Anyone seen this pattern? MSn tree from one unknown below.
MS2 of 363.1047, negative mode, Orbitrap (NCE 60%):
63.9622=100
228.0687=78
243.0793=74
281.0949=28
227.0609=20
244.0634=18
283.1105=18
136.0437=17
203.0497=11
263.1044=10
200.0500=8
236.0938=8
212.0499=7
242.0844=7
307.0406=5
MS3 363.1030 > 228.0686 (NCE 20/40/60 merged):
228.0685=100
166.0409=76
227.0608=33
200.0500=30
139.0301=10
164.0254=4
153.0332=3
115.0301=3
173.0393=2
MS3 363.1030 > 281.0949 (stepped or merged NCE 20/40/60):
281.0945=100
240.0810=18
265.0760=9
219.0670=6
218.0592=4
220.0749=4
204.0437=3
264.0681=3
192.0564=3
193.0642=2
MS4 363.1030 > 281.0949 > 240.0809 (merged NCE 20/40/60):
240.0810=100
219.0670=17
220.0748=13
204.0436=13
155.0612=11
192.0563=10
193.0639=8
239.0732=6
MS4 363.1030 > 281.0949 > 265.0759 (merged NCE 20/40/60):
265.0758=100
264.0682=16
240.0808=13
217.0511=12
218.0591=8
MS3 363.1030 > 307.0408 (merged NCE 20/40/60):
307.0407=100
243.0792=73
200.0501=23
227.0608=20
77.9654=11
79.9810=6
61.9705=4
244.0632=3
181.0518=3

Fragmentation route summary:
C15H16FN6O2S- -(C4H9NO2S)-> C11H7FN5-
ADDUCT	[M-H]-
FORMULA	C15H17FN6O2S
CLASS	Pyridines and derivatives / Bipyridines and oligopyridines
SMILES	CC(C)(C)NS(=O)(=O)c1cncc(-c2cc(F)c3nc(N)nn3c2)c1
